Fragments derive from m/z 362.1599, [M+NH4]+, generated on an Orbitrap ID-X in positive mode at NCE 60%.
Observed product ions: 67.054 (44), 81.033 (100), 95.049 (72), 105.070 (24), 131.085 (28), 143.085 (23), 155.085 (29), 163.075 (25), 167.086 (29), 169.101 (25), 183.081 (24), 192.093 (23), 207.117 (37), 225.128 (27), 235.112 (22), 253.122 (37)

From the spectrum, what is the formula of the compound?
C19H20O6
Common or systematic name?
Teucrin A
Canonical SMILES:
CC1C(O)C2OC(=O)C3=C2C(CCC3)C12CC(c1ccoc1)OC2=O
